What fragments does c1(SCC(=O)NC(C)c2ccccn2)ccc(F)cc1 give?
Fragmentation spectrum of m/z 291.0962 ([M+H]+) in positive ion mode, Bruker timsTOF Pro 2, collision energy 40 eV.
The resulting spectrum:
[78.0342,9] <C5H4N+>
[106.0659,100]
[123.0927,3]
[141.0176,11] <C7H6FS+>
CCS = 161.5
